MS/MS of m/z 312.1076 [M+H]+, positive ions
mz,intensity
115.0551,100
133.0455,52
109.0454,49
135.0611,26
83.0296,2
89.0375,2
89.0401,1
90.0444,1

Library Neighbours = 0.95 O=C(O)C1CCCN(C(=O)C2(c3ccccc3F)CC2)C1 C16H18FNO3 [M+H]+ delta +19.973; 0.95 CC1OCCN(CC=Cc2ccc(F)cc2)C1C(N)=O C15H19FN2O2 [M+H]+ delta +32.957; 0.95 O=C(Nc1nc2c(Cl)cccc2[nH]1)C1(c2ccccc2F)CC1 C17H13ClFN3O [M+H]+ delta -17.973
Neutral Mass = 311.0991
Candidate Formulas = C15H18FNO3S (+3.8 ppm), C9H18ClF4N3O2 (-6.6 ppm), C12H22FNO3S2 (-7.0 ppm); 39 CHNOPSFCl formulas within 10 ppm
Formula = C15H18FNO3S
Smiles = CC1C(NC(=O)C2(c3cccc(F)c3)CC2)CCS1(=O)=O
Instrument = Bruker timsTOF Pro 2
Collision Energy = 60 eV
Ccs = 168.4
